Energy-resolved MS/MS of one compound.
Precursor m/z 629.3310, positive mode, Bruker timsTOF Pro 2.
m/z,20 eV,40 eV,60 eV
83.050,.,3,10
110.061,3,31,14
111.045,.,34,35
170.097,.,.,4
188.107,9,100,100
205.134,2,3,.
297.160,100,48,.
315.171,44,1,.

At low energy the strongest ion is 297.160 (C18H21N2O2+), but at high energy 188.107 (C12H14NO+) outgrows it.
Question: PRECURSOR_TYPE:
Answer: [2M+H]+
Question: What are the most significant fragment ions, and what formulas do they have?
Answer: 315.171 C18H23N2O3+, 297.160 C18H21N2O2+, 188.107 C12H14NO+, 111.045 C6H7O2+, 110.061 C6H8NO+, 83.050 C5H7O+
Question: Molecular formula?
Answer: C18H22N2O3
Question: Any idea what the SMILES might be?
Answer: CC(NCc1ccc(CO)o1)c1cccc(N2CCCC2=O)c1
